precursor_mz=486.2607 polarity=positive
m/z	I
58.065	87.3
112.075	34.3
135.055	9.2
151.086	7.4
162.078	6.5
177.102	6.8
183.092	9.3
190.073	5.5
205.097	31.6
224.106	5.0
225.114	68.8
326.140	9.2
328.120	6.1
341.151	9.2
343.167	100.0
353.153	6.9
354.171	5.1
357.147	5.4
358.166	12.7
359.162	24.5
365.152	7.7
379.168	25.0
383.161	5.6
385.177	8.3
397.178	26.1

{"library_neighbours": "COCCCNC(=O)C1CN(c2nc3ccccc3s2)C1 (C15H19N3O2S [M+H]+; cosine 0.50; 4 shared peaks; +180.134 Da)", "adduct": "[M+H]+", "candidate_formulas": "C27H31N7O2 (-1.0 ppm), C24H32FN7O3 (-3.4 ppm), C25H30F3N7 (+4.0 ppm), C21H35F4N3O5 (+4.4 ppm); 74 CHNOPSFCl formulas within 5 ppm", "formula": "C27H31N7O2", "rdbe": "16", "class": "Anilides", "groups": "amide; methoxy; secondary amine; aniline nitrogen; benzene ring; indole; pyrimidine", "smiles": "c1(Nc2cc(NC(=O)C=C)c(N(C)CCNC)cc2OC)nccc(-c2cn(C)c3ccccc23)n1", "instrument": "Orbitrap ID-X", "collision_energy": "60% (normalized)"}
